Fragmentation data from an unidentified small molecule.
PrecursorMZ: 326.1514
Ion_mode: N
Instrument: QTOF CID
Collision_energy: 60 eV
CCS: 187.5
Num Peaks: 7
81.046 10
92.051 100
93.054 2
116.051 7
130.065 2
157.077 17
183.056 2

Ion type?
[M-H]-
Based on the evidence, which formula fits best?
C18H21N3O3
Which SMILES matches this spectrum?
Cc1c(C(=O)NC2CCCCC2C(=O)O)cnn1-c1ccccc1
